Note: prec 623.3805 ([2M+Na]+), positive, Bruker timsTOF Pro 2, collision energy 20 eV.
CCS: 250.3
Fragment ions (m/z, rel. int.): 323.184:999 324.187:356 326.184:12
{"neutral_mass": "300.1950", "formula": "C17H24N4O", "fragments": "323.184 C17H24N4NaO+"}
